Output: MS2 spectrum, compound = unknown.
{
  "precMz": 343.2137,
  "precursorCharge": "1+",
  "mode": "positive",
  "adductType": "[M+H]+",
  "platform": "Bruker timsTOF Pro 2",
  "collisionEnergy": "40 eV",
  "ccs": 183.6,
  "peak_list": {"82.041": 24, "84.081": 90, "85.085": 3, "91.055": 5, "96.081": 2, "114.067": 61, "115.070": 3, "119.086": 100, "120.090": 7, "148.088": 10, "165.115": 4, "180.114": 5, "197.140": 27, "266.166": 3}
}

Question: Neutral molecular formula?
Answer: C19H26N4O2
Question: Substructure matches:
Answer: amide, methoxy, benzene ring, piperidine
Question: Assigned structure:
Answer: COCc1n[nH]c(C2CCCCN2C(=O)Cc2c(C)cccc2C)n1
